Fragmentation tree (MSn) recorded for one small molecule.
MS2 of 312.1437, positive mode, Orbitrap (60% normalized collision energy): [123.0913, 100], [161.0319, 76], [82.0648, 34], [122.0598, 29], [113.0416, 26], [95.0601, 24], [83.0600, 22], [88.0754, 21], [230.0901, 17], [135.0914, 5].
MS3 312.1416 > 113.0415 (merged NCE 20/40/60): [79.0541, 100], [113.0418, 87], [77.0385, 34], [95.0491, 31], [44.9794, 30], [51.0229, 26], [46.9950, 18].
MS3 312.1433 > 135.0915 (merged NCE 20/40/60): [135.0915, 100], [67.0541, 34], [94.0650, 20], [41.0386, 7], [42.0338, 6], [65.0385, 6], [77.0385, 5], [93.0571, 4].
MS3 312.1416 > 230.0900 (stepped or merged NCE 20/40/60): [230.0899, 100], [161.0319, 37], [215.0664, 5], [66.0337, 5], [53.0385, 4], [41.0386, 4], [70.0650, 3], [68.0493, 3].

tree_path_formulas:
C14H17F3N5+ -(C6H6F3N3)-> C8H11N2+
C14H17F3N5+ -(C4H6N2)-> C10H11F3N3+
State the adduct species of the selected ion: [M+H]+. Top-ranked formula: C14H16F3N5. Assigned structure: Cc1nc(N2CC(Cn3ccnc3C)C2)cc(C(F)(F)F)n1. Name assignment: 2-methyl-4-{3-[(2-methyl-1H-imidazol-1-yl)methyl]azetidin-1-yl}-6-(trifluoromethyl)pyrimidine.
